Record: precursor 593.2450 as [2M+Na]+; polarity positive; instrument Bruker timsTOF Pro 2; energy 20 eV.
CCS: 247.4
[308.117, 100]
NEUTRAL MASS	285.1277
FORMULA	C16H16FN3O
FRAGMENTS	308.117 C16H16FN3NaO+
